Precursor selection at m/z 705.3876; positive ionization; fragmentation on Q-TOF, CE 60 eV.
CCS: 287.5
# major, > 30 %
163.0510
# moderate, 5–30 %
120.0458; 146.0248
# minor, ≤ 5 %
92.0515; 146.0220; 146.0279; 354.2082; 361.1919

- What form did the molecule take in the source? [2M+H]+
- Neutral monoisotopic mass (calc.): 352.1899
- Major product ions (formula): 163.0510 C8H7N2O2+; 146.0248 C8H4NO2+; 120.0458 C7H6NO+
- Provide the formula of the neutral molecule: C20H24N4O2
- Structural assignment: Cc1cccc(N2CCN(C(=O)c3ccc(NC(N)=O)cc3)CC2)c1C
